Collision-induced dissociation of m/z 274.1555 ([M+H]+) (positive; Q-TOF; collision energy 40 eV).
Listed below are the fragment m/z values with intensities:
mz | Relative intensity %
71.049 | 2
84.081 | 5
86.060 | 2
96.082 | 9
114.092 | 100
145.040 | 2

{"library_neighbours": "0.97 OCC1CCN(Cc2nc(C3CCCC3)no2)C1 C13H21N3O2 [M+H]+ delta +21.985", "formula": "C15H19N3O2", "diagnostic_ions": "84.081 = tetrahydropyridinium (piperidine type)", "groups": "amide; alcohol; tertiary amine; nitrile; benzene ring; piperidine", "name": "N-(2-cyanophenyl)-3-(3-hydroxypiperidin-1-yl)propanamide", "smiles": "C(CC(=O)Nc1ccccc1C#N)N1CCCC(O)C1"}
